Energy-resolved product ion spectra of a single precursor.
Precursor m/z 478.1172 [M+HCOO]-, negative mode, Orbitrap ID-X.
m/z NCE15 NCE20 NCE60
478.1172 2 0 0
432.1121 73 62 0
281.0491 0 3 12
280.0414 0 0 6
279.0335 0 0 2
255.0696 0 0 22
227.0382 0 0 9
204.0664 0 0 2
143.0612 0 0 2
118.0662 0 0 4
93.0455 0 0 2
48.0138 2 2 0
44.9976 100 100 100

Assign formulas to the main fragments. 432.1121 C24H19ClN3O3-; 281.0491 C16H10ClN2O-; 255.0696 C15H12ClN2-; 44.9976 CHO2-. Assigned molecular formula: C24H20ClN3O3. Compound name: N-[(2H-1,3-BENZODIOXOL-5-YL)METHYL]-3-[2-(4-CHLOROPHENYL)IMIDAZO[1,2-A]PYRIDIN-3-YL]PROPANAMIDE. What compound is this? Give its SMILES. O=C(CCc1c(-c2ccc(Cl)cc2)nc2ccccn12)NCc1ccc2c(c1)OCO2.
